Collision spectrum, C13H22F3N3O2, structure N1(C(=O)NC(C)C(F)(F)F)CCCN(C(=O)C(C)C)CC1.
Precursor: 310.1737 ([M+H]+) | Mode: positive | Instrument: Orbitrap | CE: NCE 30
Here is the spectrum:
# major, over 30%
101.107 [C5H13N2+] / 127.087 [C6H11N2O+]
# moderate, 5 to 30%
128.107 [C7H14NO+] / 171.149 [C9H19N2O+]
# minor, up to 5%
41.039 [C3H5+] / 43.054 [C3H7+] / 71.049 [C4H7O+] / 197.129 [C10H17N2O2+]
